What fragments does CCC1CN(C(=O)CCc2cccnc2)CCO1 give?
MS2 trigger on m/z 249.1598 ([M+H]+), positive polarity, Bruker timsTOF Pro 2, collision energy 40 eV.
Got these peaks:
74.0609: 30 | 77.0394: 39 | 78.0350: 79 | 79.0551: 43 | 92.0503: 159 | 93.0578: 151 | 94.0654: 41 | 98.0971: 48 | 106.0657: 1000 | 116.1076: 270 | 134.0606: 499 | 152.0709: 23
